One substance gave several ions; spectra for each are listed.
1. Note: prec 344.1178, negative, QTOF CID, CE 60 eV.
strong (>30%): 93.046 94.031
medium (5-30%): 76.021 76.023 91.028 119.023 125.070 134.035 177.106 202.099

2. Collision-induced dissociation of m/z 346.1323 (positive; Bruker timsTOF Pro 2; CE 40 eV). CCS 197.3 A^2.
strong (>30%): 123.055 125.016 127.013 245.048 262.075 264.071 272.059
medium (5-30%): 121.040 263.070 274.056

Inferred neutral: 345.1251 from 344.1178 as [M-H]-, 345.1250 from 346.1323 as [M+H]+
Based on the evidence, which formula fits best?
C18H20ClN3O2
Key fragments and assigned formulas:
from the [M-H]- precursor, 202.099 C11H12N3O-, 134.035 C6H4N3O-, 93.046 C5H5N2-, 76.021 C5H2N-
Propose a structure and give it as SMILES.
CC(C)(C)C(=O)Nc1ccc(C(=O)NCc2ccc(Cl)cc2)cn1
Structure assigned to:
N-[(4-chlorophenyl)methyl]-6-(2,2-dimethylpropanamido)pyridine-3-carboxamide
